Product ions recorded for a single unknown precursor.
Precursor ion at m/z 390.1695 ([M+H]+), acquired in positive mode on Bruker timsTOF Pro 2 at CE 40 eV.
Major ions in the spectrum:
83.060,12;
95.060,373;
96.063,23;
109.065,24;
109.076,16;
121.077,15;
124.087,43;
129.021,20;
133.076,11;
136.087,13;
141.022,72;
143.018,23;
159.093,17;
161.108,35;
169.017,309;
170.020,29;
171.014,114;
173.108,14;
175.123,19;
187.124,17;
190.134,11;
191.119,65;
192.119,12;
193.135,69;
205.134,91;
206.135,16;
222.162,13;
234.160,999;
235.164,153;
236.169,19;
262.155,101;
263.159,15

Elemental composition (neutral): C19H24ClN5O2. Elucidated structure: c1c(C2CN(CC(=O)Nc3ccc(Cl)cn3)CC23CCOCC3)cnn1C.
